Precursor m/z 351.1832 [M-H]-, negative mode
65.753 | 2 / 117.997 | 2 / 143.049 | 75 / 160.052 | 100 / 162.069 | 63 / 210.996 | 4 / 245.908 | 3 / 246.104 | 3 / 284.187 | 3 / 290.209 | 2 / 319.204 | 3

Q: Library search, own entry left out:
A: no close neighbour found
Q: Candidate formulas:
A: C20H24N4O2 (+1.6 ppm), C20H32OS2 (+2.9 ppm), C8H21F5N10 (+9.6 ppm); 42 CHNOPSFCl formulas within 10 ppm
Q: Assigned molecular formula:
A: C20H24N4O2
Q: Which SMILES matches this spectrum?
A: C1(c2cc(O)nc(N)n2)CCN(C(=O)C2(c3ccccc3C)CCC2)C1
Q: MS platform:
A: Bruker timsTOF Pro 2
Q: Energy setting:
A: 60 eV
Q: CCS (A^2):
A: 212.3
